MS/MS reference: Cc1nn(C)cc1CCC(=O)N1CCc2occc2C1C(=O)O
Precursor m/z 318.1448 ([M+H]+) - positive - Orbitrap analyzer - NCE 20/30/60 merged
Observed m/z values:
> 30 % at m/z 109.076 [C6H9N2+],151.086 [C8H11N2O+].
5–30 % at m/z 55.018 [C3H3O+],68.049 [C4H6N+],122.060 [C7H8NO+],139.039 [C7H7O3+],168.066 [C8H10NO3+],169.097,318.145 [C16H20N3O4+].
≤ 5 % at m/z 95.049 [C6H7O+],97.076 [C5H9N2+],107.049 [C7H7O+],124.076 [C7H10NO+],274.155 [C15H20N3O2+].
